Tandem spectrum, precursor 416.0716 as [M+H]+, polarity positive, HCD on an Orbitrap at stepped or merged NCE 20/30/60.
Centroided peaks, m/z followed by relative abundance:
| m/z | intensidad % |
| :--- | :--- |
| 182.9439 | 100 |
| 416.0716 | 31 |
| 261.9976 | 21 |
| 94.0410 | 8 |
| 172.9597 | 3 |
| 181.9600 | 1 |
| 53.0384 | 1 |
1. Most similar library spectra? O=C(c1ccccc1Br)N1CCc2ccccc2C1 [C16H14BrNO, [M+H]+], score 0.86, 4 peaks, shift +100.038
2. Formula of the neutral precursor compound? C18H18BrN5O2
3. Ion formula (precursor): C18H19BrN5O2+
4. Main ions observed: 261.9976 C11H9BrN3+; 182.9439 C7H4BrO+
5. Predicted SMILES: CCCc1cc(=O)nc(-n2nc(C)cc2NC(=O)c2ccccc2Br)[nH]1
